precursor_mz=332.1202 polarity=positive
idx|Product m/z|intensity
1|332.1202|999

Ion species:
[M+H]+
Molecule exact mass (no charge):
331.1132
Which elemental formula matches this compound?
C17H15F2N3O2
Formula, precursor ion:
C17H16F2N3O2+
Instrument:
Orbitrap ID-X
Which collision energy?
20% (normalized)
